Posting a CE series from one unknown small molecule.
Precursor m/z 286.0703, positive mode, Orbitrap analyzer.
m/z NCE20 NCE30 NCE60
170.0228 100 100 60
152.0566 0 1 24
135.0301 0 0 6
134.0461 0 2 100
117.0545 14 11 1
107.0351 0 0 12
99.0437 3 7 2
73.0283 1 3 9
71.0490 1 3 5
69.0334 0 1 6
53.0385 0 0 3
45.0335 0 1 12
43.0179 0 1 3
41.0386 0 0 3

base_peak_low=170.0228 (C5H5ClN5+); base_peak_high=134.0461 (C5H4N5+)
adduct: [M+H]+
formula: C10H12ClN5O3
smiles: Nc1nc(Cl)nc2c1ncn2C1CC(O)C(CO)O1
name: Cladribine
